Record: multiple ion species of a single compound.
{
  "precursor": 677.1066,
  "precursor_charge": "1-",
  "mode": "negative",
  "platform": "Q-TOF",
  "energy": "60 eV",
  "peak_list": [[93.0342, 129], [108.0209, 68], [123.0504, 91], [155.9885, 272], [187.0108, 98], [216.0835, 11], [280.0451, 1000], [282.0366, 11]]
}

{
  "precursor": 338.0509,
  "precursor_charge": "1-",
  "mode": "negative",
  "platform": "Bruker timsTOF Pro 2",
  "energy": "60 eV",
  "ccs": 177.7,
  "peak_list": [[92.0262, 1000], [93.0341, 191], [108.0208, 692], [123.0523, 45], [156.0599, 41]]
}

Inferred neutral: 339.0569 from 677.1066 as [2M-H]-; 339.0582 from 338.0509 as [M-H]-
Elemental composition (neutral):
C15H14FNO5S
Peak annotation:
from the [M-H]- precursor, 93.0341 C6H5O-; 92.0262 C6H4O-
Structure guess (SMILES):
Cc1ccc(F)c(NS(=O)(=O)c2ccc(OCC(=O)O)cc2)c1
